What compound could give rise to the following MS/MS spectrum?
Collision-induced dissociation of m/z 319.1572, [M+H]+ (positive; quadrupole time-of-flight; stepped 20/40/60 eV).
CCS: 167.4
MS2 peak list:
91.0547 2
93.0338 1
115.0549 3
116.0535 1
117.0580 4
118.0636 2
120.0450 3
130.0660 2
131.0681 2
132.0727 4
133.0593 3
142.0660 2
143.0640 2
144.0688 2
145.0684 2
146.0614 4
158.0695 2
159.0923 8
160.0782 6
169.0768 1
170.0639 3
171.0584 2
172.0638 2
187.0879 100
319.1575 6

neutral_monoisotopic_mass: 318.1492. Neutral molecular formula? C16H19FN4O2. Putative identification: (2S,4R)-4-fluoro-1-{[1-(2-methoxyphenyl)-1H-pyrazol-5-yl]methyl}pyrrolidine-2-carboxamide. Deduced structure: COc1ccccc1-n1nccc1CN1CC(F)CC1C(N)=O.
